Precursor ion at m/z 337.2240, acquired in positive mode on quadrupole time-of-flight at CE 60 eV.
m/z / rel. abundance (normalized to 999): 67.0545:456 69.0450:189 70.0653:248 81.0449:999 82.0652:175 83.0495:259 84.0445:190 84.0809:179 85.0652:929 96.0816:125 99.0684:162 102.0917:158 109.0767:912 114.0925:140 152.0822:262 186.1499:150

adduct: [M+H]+
formula: C17H28N4O3
smiles: CC(Cn1cccn1)NC(=O)N(CC1CCCO1)CC1CCCO1
